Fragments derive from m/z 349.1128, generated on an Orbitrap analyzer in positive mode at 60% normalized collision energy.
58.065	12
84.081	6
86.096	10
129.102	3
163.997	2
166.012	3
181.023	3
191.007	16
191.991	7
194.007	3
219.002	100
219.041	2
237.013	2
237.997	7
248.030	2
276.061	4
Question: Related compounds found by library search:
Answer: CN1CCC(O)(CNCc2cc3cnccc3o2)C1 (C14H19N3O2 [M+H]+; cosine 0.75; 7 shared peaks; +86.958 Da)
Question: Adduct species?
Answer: [M+H]+
Question: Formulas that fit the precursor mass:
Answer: C16H17FN4O2S (-0.3 ppm), C24H13FN2 (-2.2 ppm), C12H20ClF3N2O4 (-2.4 ppm), C13H18F2N4O3S (-3.6 ppm), C13H24ClF2O4P (-3.9 ppm); 48 CHNOPSFCl formulas within 5 ppm
Question: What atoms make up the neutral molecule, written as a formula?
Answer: C16H17FN4O2S
Question: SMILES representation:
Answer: C(=O)(c1ccno1)N(CCCN(C)C)c1nc2ccc(F)cc2s1
